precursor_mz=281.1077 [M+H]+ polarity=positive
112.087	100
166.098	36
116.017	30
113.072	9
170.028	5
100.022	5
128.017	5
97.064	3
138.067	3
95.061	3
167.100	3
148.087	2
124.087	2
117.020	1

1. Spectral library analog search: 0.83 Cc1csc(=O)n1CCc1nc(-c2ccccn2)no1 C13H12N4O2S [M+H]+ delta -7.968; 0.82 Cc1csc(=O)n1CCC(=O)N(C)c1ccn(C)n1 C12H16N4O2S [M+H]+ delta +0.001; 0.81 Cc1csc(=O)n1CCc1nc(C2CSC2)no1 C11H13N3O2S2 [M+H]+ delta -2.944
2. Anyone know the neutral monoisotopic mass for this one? 280.0994
3. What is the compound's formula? C12H16N4O2S
4. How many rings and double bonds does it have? 7
5. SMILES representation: Cc1cc(NC(=O)CCn2c(C)csc2=O)n(C)n1
6. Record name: N-(1,3-dimethyl-1H-pyrazol-5-yl)-3-(4-methyl-2-oxo-2,3-dihydro-1,3-thiazol-3-yl)propanamide
7. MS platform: Bruker timsTOF Pro 2
8. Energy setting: 40 eV
9. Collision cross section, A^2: 162.0
